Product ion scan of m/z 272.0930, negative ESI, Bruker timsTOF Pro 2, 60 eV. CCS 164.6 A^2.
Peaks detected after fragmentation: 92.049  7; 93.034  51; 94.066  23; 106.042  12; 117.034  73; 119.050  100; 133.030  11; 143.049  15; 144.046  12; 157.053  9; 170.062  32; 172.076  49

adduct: [M-H]-
formula: C15H15NO4
smiles: O=C(O)C1CCCCN1C(=O)c1coc2ccccc12
